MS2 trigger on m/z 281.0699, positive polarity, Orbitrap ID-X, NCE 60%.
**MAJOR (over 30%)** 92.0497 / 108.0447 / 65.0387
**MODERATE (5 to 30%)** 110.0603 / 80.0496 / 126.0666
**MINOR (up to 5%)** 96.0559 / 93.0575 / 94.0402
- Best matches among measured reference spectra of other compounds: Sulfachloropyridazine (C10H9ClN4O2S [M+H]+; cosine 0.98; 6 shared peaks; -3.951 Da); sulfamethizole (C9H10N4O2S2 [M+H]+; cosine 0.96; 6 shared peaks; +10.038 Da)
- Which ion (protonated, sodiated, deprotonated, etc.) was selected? [M+H]+
- Formulas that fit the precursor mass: C11H12N4O3S (-1.4 ppm), C5H15Cl2FN6O2 (+3.1 ppm), C6H12F4N4O2S (+3.3 ppm), C10H16O7S (+3.4 ppm), C11H10ClFN6 (-4.7 ppm); 24 CHNOPSFCl formulas within 5 ppm
- Molecular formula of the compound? C11H12N4O3S
- Which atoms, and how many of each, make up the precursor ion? C11H13N4O3S+
- Determine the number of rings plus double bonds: 8
- Which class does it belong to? Benzene and substituted derivatives / Benzenesulfonamides
- Elucidated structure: c1cc(N)ccc1S(=O)(=O)Nc1nccnc1OC
- Identify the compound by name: Sulfalene
